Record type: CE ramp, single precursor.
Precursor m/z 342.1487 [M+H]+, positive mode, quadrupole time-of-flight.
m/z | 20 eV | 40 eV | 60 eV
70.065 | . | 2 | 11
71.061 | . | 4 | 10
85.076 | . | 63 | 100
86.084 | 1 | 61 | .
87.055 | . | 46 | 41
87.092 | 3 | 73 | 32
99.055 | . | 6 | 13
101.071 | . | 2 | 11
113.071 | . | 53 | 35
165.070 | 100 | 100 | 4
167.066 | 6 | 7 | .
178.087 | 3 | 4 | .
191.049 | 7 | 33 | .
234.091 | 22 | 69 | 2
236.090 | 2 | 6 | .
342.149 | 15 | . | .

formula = C15H23N3O4S
name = 4-methanesulfonyl-N-[2-(4-methylphenoxy)ethyl]piperazine-1-carboxamide
smiles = Cc1ccc(OCCNC(=O)N2CCN(S(C)(=O)=O)CC2)cc1
